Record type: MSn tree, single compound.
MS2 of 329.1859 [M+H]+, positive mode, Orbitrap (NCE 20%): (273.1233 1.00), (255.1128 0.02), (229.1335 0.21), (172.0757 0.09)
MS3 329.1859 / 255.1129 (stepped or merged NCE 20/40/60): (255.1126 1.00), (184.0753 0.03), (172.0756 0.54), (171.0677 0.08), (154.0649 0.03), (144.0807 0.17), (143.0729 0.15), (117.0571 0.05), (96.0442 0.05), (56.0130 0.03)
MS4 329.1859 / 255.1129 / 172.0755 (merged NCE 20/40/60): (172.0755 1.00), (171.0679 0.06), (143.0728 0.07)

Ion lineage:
C19H25N2O3+, minus C4H10O gives C15H15N2O2+, minus C4H5NO gives C11H10NO+
- Provide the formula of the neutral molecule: C19H24N2O3
- Structural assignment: CC(C)(C)OC(=O)NCCCOc1ccc(-c2ccccn2)cc1
